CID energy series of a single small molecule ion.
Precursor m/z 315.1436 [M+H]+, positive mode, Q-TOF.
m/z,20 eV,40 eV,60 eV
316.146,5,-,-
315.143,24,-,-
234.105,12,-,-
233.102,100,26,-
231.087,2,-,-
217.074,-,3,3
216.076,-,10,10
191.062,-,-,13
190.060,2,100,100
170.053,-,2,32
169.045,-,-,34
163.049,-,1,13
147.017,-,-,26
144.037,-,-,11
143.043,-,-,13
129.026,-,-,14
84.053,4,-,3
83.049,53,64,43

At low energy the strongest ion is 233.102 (C9H12F3N4+), but at high energy 190.060 (C7H7F3N3+) outgrows it.
1. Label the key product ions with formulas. 233.102 C9H12F3N4+, 216.076 C9H9F3N3+, 190.060 C7H7F3N3+, 170.053 C7H6F2N3+, 147.017 C5H2F3N2+, 129.026 C5H3F2N2+, 83.049 C5H7O+
2. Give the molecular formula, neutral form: C14H17F3N4O
3. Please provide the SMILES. CC1CC1C(=O)N1CCN(c2nccc(C(F)(F)F)n2)CC1
